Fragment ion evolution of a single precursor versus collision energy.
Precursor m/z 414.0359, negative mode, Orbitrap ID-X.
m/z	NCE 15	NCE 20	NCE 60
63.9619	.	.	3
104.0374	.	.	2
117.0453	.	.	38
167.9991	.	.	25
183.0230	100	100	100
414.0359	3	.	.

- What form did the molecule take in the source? [M-H]-
- Which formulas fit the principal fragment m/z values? 183.0230 C7H7N2O2S-, 117.0453 C7H5N2-
- Formula: C16H18ClN3O4S2
- Report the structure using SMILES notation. CN1c2ccccc2N(CCNS(=O)(=O)Cc2ccc(Cl)cc2)S1(=O)=O
